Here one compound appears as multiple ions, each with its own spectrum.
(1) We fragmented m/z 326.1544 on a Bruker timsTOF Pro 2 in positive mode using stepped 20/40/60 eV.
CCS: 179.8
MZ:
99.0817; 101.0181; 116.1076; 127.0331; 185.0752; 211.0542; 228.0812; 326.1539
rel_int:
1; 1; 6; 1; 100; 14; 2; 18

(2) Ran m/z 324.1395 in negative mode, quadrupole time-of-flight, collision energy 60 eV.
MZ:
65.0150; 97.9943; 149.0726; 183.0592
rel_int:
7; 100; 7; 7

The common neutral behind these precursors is 325.1471 from 326.1544 as [M+H]+; 325.1468 from 324.1395 as [M-H]-.
Formula	C15H23N3O3S
Fragments	from the [M-H]- precursor, 183.0592 C8H11N2OS-; 97.9943 C3H2N2S-; 65.0150 C3HN2-
Smiles	N(C(=O)NC1(C)CCCOC1)c1ncc(C2CCOCC2)s1
